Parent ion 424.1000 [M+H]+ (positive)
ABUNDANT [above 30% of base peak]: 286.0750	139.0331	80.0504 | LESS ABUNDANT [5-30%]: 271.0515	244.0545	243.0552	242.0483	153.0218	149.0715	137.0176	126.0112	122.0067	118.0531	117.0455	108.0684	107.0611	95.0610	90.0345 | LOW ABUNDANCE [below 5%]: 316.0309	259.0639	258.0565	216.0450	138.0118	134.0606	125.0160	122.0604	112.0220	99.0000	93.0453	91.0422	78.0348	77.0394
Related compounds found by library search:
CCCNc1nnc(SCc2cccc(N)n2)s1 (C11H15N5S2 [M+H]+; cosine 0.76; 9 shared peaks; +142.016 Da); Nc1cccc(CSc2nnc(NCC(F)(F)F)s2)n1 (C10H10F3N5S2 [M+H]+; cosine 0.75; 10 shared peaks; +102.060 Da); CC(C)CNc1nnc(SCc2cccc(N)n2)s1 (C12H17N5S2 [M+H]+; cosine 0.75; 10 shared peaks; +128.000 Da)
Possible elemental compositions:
C21H18ClN5OS (+1.6 ppm), C13H16F3N7O4S (-2.2 ppm), C12H23F2N3O7S2 (-4.3 ppm), C14H18F5NO8 (-6.0 ppm), C11H26N3O8PS2 (+6.7 ppm); 228 CHNOPSFCl formulas within 10 ppm
What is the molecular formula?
C21H18ClN5OS
What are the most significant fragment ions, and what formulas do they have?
242.0483 C13H9ClN3+, 139.0331 C6H7N2S+, 108.0684 C6H8N2+, 107.0611 C6H7N2+, 80.0504 C5H6N+
Going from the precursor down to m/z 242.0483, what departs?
C8H10N2OS
Q: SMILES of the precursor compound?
COc1ccc(-c2nnc(SCc3cccc(N)n3)n2-c2ccc(Cl)cc2)cc1
MS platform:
Bruker timsTOF Pro 2
Collision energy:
60 eV
Collision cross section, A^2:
203.2
